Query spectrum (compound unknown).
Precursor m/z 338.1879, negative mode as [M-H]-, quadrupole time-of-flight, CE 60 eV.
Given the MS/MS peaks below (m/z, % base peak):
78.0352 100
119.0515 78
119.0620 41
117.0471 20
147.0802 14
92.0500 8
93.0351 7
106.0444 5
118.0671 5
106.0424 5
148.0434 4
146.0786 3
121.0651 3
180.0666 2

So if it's [M-H]-, the molecule itself is 338.1879 + 1.0073 = 339.1952 Da.
Accurate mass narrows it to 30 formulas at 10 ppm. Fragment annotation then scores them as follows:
C20H25N3O2 +1.5 ppm, 97%
C17H26FN3O3 -1.9 ppm, 99%
C17H29N3O2S -8.5 ppm, 99%
Tie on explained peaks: C20H25N3O2 vs C17H26FN3O3. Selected C20H25N3O2 at +1.5 ppm, RDBE 10.
Fragment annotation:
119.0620 C7H7N2-, loss of C13H17NO2
119.0515 C8H7O-, loss of C12H17N3O
118.0671 C8H8N-, loss of C12H16N2O2
117.0471 C7H5N2-, loss of C13H19NO2
106.0444 C7H6O-, loss of C13H18N3O
93.0351 C6H5O-, loss of C14H19N3O
92.0500 C6H6N-, loss of C14H18N2O2
78.0352 C5H4N-, loss of C15H20N2O2
Annotated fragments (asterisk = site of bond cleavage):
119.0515 *CCc1ccc(O)cc1
118.0671 *CCC(*)c1ccncc1
106.0444 *Cc1ccc(O)cc1
93.0351 *c1ccc(O)cc1
Answer: C20H25N3O2, CC(CCc1ccc(O)cc1)NC(=O)N1CCCC1c1ccncc1
